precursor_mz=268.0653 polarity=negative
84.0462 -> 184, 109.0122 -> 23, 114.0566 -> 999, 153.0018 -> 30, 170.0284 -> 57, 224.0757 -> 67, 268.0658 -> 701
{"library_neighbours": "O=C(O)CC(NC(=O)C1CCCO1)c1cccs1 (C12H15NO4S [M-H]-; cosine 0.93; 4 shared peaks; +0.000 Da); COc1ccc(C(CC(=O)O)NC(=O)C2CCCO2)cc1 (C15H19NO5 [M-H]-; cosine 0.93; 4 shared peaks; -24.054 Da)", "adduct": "[M-H]-", "neutral_mass": "269.0722", "candidate_formulas": "C12H15NO4S (+1.5 ppm), C13H11N5S (-3.5 ppm), C13H8FN5O (+4.8 ppm), C16H7N5 (+9.0 ppm); 23 CHNOPSFCl formulas within 10 ppm", "formula": "C12H15NO4S", "groups": "carboxylic acid, amide, thiophene", "smiles": "O=C(O)CC(NC(=O)C1CCOC1)c1cccs1", "instrument": "Bruker timsTOF Pro 2", "collision_energy": "stepped 20/40/60 eV", "ccs": "162.7"}
